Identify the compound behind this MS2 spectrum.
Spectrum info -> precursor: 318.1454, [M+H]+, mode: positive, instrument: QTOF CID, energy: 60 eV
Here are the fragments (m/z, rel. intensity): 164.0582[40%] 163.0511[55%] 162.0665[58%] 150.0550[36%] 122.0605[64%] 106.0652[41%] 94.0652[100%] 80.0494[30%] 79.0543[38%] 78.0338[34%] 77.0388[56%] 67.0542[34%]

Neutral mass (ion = [M+H]+): 318.1454 - 1.0073 = 317.1381 Da.
Candidates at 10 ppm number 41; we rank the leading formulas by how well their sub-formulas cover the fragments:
C9H19N9O2S -0.4 ppm, 100%
C16H19N3O4 +1.8 ppm, 100%
C10H20N7O3P +5.0 ppm, 100%
C14H16FN7O -6.0 ppm, 100%
C9H16FN9O3 +6.7 ppm, 100%
Coverage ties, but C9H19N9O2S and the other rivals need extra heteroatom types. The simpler C16H19N3O4 is right (+1.8 ppm; RDBE 9).
Main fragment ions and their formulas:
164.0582 C8H8N2O2+, loss of C8H12NO2
163.0511 C8H7N2O2+, loss of C8H13NO2
122.0605 C7H8NO+, loss of C9H12N2O3
106.0652 C7H8N+, loss of C9H12N2O4
94.0652 C6H8N+, loss of C10H12N2O4
Parts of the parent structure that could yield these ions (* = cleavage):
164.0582 *C(=O)N(C)c1ncccc1OC
163.0511 *C(=O)N(C)c1ncccc1OC
This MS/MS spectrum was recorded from COc1cccnc1N(C)C(=O)c1coc(C2CCOCC2)n1, which has the formula C16H19N3O4.
